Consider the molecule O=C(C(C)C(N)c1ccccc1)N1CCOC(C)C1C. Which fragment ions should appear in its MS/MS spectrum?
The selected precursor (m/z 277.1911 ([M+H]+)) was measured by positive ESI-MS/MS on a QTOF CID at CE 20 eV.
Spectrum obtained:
strong (>30%): 142.087 [C7H12NO2+]
medium (5-30%): 86.061 [C4H8NO+] 106.066 [C7H8N+] 114.092 [C6H12NO+] 172.134 [C9H18NO2+] 277.192 [C16H25N2O2+]
weak (<5%): 72.045 [C3H6NO+] 88.040 [C3H6NO2+] 116.107 [C6H14NO+] 154.123 [C9H16NO+] 260.165 [C16H22NO2+]
CCS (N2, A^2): 163.8
